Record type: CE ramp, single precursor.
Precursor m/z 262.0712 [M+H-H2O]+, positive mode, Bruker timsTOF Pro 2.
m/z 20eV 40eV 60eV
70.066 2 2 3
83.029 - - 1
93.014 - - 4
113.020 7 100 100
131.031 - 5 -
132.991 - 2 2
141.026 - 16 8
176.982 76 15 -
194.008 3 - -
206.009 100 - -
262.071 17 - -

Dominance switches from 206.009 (C7H6F2NO2S+) to 113.020 (C6H3F2+) across the collision energy range.
Fragments	206.009 C7H6F2NO2S+; 176.982 C6H3F2O2S+; 113.020 C6H3F2+
Formula	C11H15F2NO3S
Smiles	CCCC(O)CNS(=O)(=O)c1cc(F)cc(F)c1
Name	3,5-difluoro-N-(2-hydroxypentyl)benzene-1-sulfonamide
